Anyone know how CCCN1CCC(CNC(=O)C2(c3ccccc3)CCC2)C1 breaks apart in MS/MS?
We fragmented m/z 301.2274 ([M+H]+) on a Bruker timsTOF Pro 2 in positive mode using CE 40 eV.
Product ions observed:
strong (>30%): 103.0548 131.0863
medium (5-30%): 91.0547 124.1131 126.1286 129.0705 273.1960
weak (<5%): 84.0811 112.1129 116.0626 143.0859 301.2263
CCS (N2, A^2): 173.5
